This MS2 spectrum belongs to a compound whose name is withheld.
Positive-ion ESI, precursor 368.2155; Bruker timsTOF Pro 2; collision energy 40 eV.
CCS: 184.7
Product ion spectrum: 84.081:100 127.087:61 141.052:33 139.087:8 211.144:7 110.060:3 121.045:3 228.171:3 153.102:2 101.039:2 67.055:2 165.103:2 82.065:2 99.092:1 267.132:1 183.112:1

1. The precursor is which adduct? [M+H]+
2. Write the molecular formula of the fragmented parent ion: C19H28F2N3O2+
3. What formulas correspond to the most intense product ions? 211.144 C11H19N2O2+, 141.052 C8H7F2+, 127.087 C6H11N2O+, 110.060 C6H8NO+, 84.081 C5H10N+
4. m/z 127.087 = C6H11N2O+
5. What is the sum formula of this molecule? C19H27F2N3O2
6. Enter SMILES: CC(NC(=O)N1CCCC(NC2CCOCC2)C1)c1ccc(F)cc1F
